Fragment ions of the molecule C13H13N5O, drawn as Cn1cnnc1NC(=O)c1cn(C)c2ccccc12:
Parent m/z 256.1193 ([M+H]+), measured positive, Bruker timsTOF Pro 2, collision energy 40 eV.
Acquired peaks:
strong (>30%): 158.0608 [C10H8NO+]
medium (5-30%): 130.0657 [C9H8N+] 103.0548
